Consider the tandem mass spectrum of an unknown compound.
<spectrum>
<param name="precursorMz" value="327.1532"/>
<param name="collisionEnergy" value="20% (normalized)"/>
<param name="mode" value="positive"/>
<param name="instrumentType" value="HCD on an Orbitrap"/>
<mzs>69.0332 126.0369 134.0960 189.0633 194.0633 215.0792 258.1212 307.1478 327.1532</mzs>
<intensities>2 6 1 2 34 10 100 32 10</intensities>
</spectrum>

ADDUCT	[M+H]+
NEUTRAL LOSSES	FH (hydrogen fluoride) to 307.1478
FORMULA	C14H17F3N6
SMILES	FC(F)(F)c1ccc(N2CCN(CCn3ccnn3)CC2)nc1
NAME	1-[2-(1H-1,2,3-triazol-1-yl)ethyl]-4-[5-(trifluoromethyl)pyridin-2-yl]piperazine
